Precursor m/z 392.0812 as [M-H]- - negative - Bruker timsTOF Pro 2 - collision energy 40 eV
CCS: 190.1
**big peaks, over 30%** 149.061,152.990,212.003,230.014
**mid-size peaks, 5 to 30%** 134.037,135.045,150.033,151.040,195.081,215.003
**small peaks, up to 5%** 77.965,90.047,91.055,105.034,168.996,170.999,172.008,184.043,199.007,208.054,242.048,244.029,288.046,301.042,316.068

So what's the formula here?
C18H19NO7S
Structure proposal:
COC(=O)c1ccc(OC)c(S(=O)(=O)NCCc2ccc(C(=O)O)cc2)c1
